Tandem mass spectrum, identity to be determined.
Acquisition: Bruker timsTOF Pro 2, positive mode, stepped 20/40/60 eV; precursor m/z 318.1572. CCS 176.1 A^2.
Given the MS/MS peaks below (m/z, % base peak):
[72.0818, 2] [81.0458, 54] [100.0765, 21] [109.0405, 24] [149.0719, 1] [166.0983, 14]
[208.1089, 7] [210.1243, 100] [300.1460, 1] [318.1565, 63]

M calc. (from [M+H]+): 318.1572 - 1.0073 = 317.1499 Da
Candidate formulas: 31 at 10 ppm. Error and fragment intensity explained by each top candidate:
C12H20FN5O4 0.0 ppm, 100%
C13H24N3O4P -1.6 ppm, 100%
C15H19N5O3 +3.6 ppm, 100%
C9H21F2N5O5 -3.6 ppm, 100%
Equal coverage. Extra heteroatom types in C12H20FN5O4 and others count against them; C15H19N5O3 stands (+3.6 ppm, RDBE 9).
My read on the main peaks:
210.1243 C10H16N3O2+, loss of C5H4N2O
166.0983 C8H12N3O+, loss of C7H8N2O2
109.0405 C5H5N2O+, loss of C10H15N3O2
100.0765 C5H10NO+, loss of C10H10N4O2; methylene-morpholinium
81.0458 C4H5N2+, loss of C11H15N3O3
Possible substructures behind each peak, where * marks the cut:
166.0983 *C(C)CN(*)C(=O)Cc1ccn[nH]1
100.0765 *C1CN(*)CC(C)O1
81.0458 *Cc1ccn[nH]1
The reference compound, CC1CN(C(=O)Cc2ccn[nH]2)CC(c2nc(C3CC3)no2)O1, has the formula C15H19N5O3.
